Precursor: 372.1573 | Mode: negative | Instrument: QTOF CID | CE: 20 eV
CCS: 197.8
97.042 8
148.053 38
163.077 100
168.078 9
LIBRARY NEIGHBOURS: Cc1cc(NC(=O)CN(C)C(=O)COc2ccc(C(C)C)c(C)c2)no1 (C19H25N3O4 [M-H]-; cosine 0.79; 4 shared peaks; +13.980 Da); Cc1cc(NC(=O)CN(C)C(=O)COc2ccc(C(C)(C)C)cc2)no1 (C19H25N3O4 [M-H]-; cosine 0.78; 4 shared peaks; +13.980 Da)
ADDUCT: [M-H]-
NEUTRAL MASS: 373.1638
CANDIDATE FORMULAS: C19H23N3O5 (+2.2 ppm), C22H28ClNS (+4.0 ppm), C19H32ClNS2 (-5.1 ppm), C15H25FN5O3P (-8.9 ppm); 75 CHNOPSFCl formulas within 10 ppm
FORMULA: C19H23N3O5
GROUPS: amide; methoxy; benzene ring
SMILES: CC=Cc1ccc(OCC(=O)N(C)CC(=O)Nc2cc(C)on2)c(OC)c1
NAME: 2-[2-methoxy-4-(prop-1-en-1-yl)phenoxy]-N-methyl-N-{[(5-methyl-1,2-oxazol-3-yl)carbamoyl]methyl}acetamide
